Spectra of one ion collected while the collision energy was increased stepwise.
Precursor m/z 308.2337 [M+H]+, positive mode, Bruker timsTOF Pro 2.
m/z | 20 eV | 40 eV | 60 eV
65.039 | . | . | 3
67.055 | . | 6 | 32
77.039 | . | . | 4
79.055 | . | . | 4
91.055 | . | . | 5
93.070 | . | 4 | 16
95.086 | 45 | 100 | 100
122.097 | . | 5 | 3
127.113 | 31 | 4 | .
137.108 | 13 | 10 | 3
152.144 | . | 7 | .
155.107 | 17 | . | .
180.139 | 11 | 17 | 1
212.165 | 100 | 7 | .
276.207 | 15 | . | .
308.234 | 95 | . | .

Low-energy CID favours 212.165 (C12H22NO2+), whereas high-energy CID favours 95.086 (C7H11+).
{"fragments": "276.207 C16H26N3O+, 212.165 C12H22NO2+, 180.139 C11H18NO+, 155.107 C9H15O2+, 137.108 C8H13N2+, 127.113 C8H15O+, 95.086 C7H11+, 93.070 C7H9+", "formula": "C17H29N3O2", "smiles": "COCCC1(C(=O)NC(C)Cn2nc(C)cc2C)CCCC1"}
